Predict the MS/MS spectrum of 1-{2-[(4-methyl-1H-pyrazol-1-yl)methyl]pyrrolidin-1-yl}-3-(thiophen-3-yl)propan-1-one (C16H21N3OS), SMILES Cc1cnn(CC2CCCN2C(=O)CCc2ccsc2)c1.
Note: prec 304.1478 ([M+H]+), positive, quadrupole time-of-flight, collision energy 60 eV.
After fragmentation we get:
 Peak m/z    height
-------------------
  82.0646      0.03
  84.0805      0.24
  97.0108      1.00
 111.0264      0.05
Collision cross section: 167.9
